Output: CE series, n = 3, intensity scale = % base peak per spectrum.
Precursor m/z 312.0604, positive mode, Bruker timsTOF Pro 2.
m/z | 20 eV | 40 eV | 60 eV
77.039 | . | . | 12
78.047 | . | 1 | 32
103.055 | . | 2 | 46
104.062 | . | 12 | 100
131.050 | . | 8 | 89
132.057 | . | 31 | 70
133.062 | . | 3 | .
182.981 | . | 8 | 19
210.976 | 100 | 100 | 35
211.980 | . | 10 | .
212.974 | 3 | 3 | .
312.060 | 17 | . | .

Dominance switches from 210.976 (C9H8BrO+) to 104.062 (C8H8+) across the collision energy range.
- How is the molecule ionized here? [M+H]+
- From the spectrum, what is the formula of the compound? C14H18BrNO2
- Enter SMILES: OC1CCCC1NCc1cc(Br)cc2c1OCC2
